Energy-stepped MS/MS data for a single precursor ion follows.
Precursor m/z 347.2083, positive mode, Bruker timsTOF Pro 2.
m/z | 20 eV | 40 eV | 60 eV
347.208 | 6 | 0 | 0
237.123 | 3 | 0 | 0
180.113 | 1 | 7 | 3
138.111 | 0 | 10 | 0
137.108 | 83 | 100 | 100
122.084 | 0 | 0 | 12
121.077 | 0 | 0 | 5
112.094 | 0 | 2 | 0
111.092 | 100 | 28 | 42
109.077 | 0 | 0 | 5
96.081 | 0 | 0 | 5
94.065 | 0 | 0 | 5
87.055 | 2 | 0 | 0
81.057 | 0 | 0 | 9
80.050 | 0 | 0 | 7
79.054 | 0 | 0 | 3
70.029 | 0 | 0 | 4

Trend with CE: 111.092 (C6H11N2+) dominant early, 137.108 (C8H13N2+) dominant late.
{"adduct": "[M+H]+", "formula": "C18H26N4O3", "smiles": "COc1cccc(OCCNC(=O)NC(C)c2c(C)nn(C)c2C)c1"}
